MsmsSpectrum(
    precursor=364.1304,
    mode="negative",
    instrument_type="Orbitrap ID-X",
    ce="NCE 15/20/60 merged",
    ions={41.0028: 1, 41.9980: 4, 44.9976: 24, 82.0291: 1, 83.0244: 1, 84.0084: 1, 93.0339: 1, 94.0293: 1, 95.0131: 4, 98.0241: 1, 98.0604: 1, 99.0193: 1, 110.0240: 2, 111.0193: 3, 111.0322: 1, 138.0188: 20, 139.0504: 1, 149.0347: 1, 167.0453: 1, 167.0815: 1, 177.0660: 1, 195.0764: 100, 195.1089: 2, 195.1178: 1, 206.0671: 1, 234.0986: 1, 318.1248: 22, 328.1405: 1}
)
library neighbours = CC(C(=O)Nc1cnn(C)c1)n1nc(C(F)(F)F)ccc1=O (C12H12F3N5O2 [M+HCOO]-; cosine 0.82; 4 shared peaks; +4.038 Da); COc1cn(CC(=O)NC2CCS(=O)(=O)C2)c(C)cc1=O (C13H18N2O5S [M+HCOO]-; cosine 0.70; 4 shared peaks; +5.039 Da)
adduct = [M+HCOO]-
formula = C16H18FN3O3
diagnostic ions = 41.9980 = cyanate
smiles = C1C(C(=O)NCC(=O)N2CCC2)CC(=O)N1c1ccc(F)cc1
